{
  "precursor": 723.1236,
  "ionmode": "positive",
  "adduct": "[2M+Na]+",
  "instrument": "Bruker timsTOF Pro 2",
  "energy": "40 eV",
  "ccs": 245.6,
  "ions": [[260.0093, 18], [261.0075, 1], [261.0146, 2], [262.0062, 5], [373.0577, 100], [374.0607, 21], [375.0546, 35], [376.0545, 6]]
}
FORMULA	C16H15ClN2O5
SMILES	O=C(O)C1COCCN1C(=O)Cc1coc(-c2ccc(Cl)cc2)n1
